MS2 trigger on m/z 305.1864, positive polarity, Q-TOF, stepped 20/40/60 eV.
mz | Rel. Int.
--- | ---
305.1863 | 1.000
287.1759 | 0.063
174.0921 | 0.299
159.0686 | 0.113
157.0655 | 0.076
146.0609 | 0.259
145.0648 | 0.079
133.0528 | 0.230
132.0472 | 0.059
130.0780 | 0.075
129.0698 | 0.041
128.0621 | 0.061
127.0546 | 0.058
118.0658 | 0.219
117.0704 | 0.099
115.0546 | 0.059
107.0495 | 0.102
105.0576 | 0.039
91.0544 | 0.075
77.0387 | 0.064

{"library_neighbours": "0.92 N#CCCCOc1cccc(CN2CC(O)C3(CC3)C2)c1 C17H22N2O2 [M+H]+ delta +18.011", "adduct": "[M+H]+", "candidate_formulas": "C17H24N2O3 (+1.4 ppm), C10H21FN8O2 (+6.5 ppm), C17H24F4 (-7.5 ppm); 15 CHNOPSFCl formulas within 10 ppm", "formula": "C17H24N2O3", "fragments": "174.0921 C11H12NO+, 159.0686 C10H9NO+, 146.0609 C9H8NO+, 133.0528 C8H7NO+, 118.0658 C8H8N+", "smiles": "C(CC#N)COc1cccc(CN2CC(OC)CC2CO)c1"}
